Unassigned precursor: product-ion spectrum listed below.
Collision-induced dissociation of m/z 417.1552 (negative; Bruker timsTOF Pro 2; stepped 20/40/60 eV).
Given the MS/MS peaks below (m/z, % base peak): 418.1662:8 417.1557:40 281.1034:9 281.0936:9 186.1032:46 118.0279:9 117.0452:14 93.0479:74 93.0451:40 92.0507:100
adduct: [M-H]-
precursor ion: C21H20F3N4O2-
formula: C21H21F3N4O2
rdbe: 12
groups: amide; benzene ring; pyridine; pyrazole; trifluoromethyl
smiles: CC(C)c1c(C(=O)NCc2cccc(OCC(F)(F)F)c2)cnn1-c1ccccn1
name: 5-(propan-2-yl)-1-(pyridin-2-yl)-N-{[3-(2,2,2-trifluoroethoxy)phenyl]methyl}-1H-pyrazole-4-carboxamide
